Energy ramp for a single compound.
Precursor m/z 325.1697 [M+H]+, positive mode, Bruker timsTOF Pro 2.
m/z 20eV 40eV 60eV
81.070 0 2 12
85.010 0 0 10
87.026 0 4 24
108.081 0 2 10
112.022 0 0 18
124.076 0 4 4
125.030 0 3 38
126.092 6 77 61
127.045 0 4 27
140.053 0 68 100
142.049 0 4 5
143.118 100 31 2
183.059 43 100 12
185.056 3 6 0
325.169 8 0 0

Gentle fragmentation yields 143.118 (C7H15N2O+) as the main ion, while stronger fragmentation makes 140.053 (C7H10NS+) the main ion.
Q: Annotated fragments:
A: 183.059 C8H11N2OS+, 143.118 C7H15N2O+, 140.053 C7H10NS+, 127.045 C6H9NS+, 126.092 C7H12NO+, 125.030 C6H7NS+, 112.022 C5H6NS+, 81.070 C6H9+
Q: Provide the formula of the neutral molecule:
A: C15H24N4O2S
Q: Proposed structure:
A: CCc1cnc(CCNC(=O)N2CCCC(CC(N)=O)C2)s1
